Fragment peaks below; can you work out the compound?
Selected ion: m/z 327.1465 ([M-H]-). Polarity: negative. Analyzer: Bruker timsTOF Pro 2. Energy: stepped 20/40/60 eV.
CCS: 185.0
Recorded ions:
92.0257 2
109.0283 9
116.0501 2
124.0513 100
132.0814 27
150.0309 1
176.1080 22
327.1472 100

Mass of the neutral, [M-H]- basis: 327.1465 + 1.0073 = 328.1538 Da
45 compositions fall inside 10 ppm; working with C17H20N4O3 (+0.7 ppm; RDBE 10).
Fragment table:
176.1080 C11H14NO-, loss of C6H5N3O2
132.0814 C9H10N-, loss of C8H9N3O3
124.0513 C5H6N3O-, loss of C12H13NO2
109.0283 C6H5O2-, loss of C11H14N4O
Substructure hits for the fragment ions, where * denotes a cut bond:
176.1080 *N1CC(C)OC(c2ccccc2)C1
124.0513 *Nc1ccnc(OC)n1
It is N-(2-methoxypyrimidin-4-yl)-2-methyl-6-phenylmorpholine-4-carboxamide, C17H20N4O3; SMILES string COc1nccc(NC(=O)N2CC(C)OC(c3ccccc3)C2)n1.
